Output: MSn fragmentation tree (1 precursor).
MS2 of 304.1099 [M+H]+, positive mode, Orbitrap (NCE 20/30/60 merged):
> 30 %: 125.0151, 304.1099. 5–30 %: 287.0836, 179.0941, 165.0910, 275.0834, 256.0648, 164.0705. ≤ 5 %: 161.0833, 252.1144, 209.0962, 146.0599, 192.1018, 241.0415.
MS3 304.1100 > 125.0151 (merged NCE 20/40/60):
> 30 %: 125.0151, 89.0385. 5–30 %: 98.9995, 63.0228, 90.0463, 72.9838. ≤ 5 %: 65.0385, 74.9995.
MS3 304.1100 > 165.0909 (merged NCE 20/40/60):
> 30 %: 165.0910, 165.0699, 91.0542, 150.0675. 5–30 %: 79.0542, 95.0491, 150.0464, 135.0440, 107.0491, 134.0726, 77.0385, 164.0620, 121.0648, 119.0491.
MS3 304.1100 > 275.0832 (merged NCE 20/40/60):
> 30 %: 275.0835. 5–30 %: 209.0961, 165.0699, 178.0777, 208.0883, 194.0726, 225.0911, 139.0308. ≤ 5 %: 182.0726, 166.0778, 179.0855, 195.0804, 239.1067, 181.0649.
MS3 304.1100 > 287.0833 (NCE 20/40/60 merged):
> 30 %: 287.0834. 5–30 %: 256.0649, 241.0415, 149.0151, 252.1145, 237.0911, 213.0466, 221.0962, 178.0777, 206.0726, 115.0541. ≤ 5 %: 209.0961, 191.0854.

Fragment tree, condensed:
C17H19ClNO2+ -(C10H13NO2)-> C7H6Cl+
C17H19ClNO2+ -(C7H6ClN)-> C10H13O2+
C17H19ClNO2+ -(CH3N)-> C16H16ClO2+
C17H19ClNO2+ -(H3N)-> C17H16ClO2+
{"formula": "C17H18ClNO2", "smiles": "COc1cc2c(cc1OC)C(c1ccc(Cl)cc1)NCC2"}
